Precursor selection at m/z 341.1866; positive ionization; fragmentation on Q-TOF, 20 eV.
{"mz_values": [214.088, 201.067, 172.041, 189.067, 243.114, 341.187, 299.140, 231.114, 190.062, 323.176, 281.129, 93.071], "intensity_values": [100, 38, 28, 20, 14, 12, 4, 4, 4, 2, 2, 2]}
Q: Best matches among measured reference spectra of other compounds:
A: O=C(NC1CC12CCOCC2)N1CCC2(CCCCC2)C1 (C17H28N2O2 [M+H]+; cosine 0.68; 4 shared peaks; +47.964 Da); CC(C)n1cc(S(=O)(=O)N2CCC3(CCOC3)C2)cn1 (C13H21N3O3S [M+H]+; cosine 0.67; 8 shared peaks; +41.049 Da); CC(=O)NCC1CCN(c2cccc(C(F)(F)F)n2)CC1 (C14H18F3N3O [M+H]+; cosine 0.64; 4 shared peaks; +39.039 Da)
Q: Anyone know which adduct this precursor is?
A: [M+H]+
Q: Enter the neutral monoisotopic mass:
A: 340.1787
Q: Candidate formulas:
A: C20H24N2O3 (+1.9 ppm), C14H26F2N2O5 (-4.9 ppm), C15H24F4N2O2 (+5.7 ppm); 41 CHNOPSFCl formulas within 10 ppm
Q: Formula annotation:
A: C20H24N2O3
Q: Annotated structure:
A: CCCOc1nc2ccccc2cc1C(=O)N1CCC12CCOCC2
Q: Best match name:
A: 3-{7-oxa-1-azaspiro[3.5]nonane-1-carbonyl}-2-propoxyquinoline
